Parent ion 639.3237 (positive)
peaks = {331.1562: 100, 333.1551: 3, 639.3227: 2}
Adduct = [2M+Na]+
Formula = C15H24N4OS
Fragments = 331.1562 C15H24N4NaOS+
Instrument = Bruker timsTOF Pro 2
Collision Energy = 20 eV
Ccs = 254.6
